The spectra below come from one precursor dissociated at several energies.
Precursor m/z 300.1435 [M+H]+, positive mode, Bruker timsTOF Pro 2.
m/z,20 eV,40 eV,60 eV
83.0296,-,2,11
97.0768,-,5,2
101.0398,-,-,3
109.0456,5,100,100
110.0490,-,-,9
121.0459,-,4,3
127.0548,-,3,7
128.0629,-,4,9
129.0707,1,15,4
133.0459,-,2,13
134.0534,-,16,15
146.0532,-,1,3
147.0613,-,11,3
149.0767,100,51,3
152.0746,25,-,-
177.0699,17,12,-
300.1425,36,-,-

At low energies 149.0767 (C10H10F+) dominates the spectrum; 109.0456 (C7H6F+) does so at high energies.
Fragment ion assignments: 152.0746 C5H14NO2S+, 149.0767 C10H10F+, 147.0613 C10H8F+, 134.0534 C9H7F+, 133.0459 C9H6F+, 109.0456 C7H6F+. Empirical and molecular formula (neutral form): C15H22FNO2S. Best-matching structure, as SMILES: C(C)(CS(=O)(=O)CC)NC1CC(c2ccc(F)cc2)C1.
